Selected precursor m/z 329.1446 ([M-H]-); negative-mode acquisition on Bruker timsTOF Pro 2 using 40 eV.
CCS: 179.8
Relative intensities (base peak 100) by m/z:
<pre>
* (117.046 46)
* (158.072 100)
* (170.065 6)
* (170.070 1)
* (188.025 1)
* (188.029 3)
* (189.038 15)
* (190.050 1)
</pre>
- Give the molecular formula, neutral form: C17H22N4OS
- Molecular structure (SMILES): CC(SCc1nc(N)c2ccccc2n1)C(=O)NC1CCCC1
